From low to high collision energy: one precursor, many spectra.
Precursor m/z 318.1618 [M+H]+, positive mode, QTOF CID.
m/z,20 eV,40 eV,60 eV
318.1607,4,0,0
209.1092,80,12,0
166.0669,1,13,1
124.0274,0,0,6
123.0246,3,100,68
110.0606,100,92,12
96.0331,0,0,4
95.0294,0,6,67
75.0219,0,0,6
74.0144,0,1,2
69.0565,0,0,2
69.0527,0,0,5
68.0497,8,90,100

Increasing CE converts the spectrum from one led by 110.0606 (C6H8NO+) to one led by 68.0497 (C4H6N+).
FRAGMENTS	209.1092 C11H14FN2O+; 166.0669 C9H9FNO+; 123.0246 C7H4FO+; 110.0606 C6H8NO+; 95.0294 C6H4F+; 68.0497 C4H6N+
FORMULA	C17H20FN3O2
SMILES	Cc1noc(C)c1CN1CCN(C(=O)c2cccc(F)c2)CC1
